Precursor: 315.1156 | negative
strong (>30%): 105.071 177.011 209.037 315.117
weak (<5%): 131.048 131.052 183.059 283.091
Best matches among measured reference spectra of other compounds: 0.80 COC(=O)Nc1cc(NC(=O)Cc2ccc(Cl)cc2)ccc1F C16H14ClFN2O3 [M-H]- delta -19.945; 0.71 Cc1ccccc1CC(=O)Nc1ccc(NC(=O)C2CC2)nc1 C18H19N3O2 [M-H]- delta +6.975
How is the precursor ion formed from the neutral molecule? [M-H]-
Formulas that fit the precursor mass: C11H23Cl2FN4O (-1.3 ppm), C17H17FN2O3 (+1.8 ppm), C14H24ClF3S (-3.3 ppm), C12H18ClFN6O (+4.5 ppm), C12H26ClFN2S2 (+5.9 ppm); 52 CHNOPSFCl formulas within 10 ppm
What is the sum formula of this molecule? C17H17FN2O3
What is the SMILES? COC(=O)Nc1cc(NC(=O)Cc2ccccc2C)ccc1F
MS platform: Bruker timsTOF Pro 2
Which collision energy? stepped 20/40/60 eV
CCS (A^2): 179.1
